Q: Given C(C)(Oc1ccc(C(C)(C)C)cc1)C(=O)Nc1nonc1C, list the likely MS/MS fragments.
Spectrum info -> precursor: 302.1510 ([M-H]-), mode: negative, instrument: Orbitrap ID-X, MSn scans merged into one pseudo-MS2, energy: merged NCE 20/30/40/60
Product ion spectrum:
large	41.998 [CNO-] 111.020 [C4H3N2O2-] 149.097 [C10H13O-] 302.150 [C16H20N3O3-]
medium	67.030 [C3H3N2-] 133.066 [C9H9O-] 245.129 261.124
small	95.025
